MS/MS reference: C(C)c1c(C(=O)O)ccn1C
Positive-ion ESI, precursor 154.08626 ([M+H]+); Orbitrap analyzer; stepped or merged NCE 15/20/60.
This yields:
M 5-30%: [55.05390 67.04121 80.04899 81.05683 83.08514 84.08038 94.06461]
S >30%: [67.05381 82.06472 110.09612 126.09103 154.08603]
